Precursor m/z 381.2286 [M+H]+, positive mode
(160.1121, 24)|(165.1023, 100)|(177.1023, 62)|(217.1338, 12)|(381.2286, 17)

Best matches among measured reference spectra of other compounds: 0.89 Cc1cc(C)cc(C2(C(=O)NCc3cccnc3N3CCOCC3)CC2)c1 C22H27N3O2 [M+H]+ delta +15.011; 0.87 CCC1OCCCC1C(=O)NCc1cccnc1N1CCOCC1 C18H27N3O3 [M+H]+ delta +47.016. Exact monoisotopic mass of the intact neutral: 380.2212. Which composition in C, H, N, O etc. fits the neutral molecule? C22H28N4O2. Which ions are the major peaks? 217.1338 C13H17N2O+, 177.1023 C10H13N2O+, 165.1023 C9H13N2O+, 160.1121 C11H14N+. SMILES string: CN(C)c1ccc(C2(C(=O)NCc3cccnc3N3CCOCC3)CC2)cc1. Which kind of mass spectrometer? Orbitrap ID-X. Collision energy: NCE 20.
